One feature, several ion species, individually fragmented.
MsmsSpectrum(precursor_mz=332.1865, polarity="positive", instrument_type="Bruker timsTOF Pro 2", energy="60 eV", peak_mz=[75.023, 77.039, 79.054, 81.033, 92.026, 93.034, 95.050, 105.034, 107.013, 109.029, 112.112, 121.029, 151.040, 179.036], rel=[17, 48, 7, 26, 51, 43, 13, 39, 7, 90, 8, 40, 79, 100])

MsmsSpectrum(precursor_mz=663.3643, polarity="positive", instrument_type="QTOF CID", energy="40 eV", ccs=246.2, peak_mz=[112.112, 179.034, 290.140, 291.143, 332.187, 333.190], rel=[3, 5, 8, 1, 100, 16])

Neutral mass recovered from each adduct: 331.1792 from 332.1865 as [M+H]+; 331.1785 from 663.3643 as [2M+H]+.
{"formula": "C19H25NO4", "fragments": "from the [M+H]+ precursor, 179.036 C9H7O4+; 151.040 C8H7O3+; 93.034 C6H5O+; 92.026 C6H4O+; 77.039 C6H5+", "smiles": "C=CCC1N(C(=O)c2cccc(OCC(=O)O)c2)CCCC1(C)C"}
